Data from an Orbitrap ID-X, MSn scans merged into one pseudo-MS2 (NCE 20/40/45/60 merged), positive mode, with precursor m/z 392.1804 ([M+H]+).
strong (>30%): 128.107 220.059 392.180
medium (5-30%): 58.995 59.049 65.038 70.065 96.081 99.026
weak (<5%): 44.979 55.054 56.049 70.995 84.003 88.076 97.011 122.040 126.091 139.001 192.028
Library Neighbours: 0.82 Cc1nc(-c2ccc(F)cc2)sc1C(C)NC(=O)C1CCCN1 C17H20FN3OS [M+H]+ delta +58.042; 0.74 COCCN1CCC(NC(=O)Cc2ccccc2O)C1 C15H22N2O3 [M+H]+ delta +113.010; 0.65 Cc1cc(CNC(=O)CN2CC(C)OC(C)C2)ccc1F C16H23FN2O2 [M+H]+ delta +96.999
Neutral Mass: 391.1730
Candidate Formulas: C20H26FN3O2S (+0.4 ppm), C10H24F3N9O2S (+1.4 ppm), C11H29N5O8S (-1.4 ppm), C13H30ClN3O8 (+2.5 ppm), C13H29ClF2N5O2P (+4.0 ppm); 48 CHNOPSFCl formulas within 5 ppm
Formula: C20H26FN3O2S
Groups: amide; methoxy; tertiary amine; benzene ring; pyrrolidine; thiazole; aryl fluoride
Smiles: COCCN1CCC(NC(=O)C(C)(C)c2csc(-c3ccccc3F)n2)C1
